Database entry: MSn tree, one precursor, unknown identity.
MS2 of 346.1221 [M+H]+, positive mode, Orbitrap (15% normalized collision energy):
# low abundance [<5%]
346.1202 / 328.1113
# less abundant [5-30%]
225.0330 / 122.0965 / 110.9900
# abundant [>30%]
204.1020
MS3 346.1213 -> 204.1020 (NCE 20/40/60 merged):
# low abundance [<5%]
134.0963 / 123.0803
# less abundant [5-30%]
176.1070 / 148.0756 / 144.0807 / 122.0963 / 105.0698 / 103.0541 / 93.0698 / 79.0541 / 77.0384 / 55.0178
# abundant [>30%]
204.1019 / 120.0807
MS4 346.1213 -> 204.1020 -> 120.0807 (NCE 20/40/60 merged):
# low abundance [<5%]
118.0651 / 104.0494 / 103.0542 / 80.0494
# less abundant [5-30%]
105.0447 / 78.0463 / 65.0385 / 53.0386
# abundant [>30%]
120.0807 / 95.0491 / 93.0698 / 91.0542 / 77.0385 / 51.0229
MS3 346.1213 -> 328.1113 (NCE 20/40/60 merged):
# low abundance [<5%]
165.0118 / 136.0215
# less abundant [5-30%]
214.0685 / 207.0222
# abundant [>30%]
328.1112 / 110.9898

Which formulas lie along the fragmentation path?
C17H20N3O3S+ -(C5H6N2OS)-> C12H14NO2+ -(C4H4O2)-> C8H10N+
C17H20N3O3S+ -(H2O)-> C17H18N3O2S+
FORMULA: C17H19N3O3S
SMILES: Cc1ccc(NC(=O)CCC(=O)NNC(=O)c2cccs2)cc1C
